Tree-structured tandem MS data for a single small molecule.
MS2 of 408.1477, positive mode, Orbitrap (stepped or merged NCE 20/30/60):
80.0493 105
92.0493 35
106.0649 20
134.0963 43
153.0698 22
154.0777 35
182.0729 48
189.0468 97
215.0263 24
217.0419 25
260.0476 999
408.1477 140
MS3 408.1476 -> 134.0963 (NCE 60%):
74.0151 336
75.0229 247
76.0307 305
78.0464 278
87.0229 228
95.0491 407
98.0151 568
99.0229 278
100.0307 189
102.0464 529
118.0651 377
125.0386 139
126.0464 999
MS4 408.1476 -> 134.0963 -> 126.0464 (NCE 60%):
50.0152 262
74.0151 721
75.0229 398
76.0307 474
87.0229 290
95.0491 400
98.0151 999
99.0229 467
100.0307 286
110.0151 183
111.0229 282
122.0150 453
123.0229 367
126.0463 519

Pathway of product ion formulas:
C23H23ClN3O2+ -(C14H11ClN2O2)-> C9H12N+
1. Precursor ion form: [M+H]+
2. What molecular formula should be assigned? C23H22ClN3O2
3. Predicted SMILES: c1cc(Oc2ccc(C(N)=O)cc2Cl)ccc1CN1CCCC1c1cccnc1
